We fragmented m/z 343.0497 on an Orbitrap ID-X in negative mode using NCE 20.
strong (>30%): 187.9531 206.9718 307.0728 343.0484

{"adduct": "[M+Cl]-", "formula": "C12H15F3N2O2S", "fragments": "307.0728 C12H14F3N2O2S-", "neutral_losses": "ClH (hydrogen chloride) to 307.0728", "smiles": "Cc1cscc1NC(=O)N1CCC(O)(C(F)(F)F)CC1"}
